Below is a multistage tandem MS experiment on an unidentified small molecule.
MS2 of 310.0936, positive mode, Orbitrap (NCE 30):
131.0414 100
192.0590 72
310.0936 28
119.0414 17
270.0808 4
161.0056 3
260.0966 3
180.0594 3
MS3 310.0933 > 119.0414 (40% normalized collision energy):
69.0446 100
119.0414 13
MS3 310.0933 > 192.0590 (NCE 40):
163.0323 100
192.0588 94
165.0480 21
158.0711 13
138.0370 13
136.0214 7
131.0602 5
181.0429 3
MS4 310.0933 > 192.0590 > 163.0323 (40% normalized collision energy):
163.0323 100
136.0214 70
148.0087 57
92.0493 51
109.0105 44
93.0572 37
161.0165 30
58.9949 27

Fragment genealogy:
C13H14F2N5S+ -(C9H9N3S)-> C4H5F2N2+
C13H14F2N5S+ -(C4H4F2N2)-> C9H10N3S+ -(CH3N)-> C8H7N2S+
ADDUCT	[M+H]+
FORMULA	C13H13F2N5S
SMILES	Cc1sc2ncnc(NCc3nccn3C(F)F)c2c1C
